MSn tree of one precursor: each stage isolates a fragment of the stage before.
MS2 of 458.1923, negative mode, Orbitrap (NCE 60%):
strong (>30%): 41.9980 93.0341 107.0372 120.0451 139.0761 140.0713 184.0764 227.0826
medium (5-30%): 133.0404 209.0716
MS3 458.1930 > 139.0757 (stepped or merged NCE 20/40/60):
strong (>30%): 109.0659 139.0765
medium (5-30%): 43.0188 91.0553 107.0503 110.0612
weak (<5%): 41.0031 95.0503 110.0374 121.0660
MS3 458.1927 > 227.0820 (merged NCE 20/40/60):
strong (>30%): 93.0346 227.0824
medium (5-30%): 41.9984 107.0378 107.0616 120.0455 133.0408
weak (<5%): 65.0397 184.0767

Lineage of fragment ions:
C23H28N3O7- -(C15H17N3O5)-> C8H11O2-
C23H28N3O7- -(C10H17NO5)-> C13H11N2O2-
By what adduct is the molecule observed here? [M+HCOO]-. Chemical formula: C22H27N3O5. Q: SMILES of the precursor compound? NC(=O)c1ccccc1Oc1ccc(NC(=O)NC(CCO)C2CCOCC2)cc1.
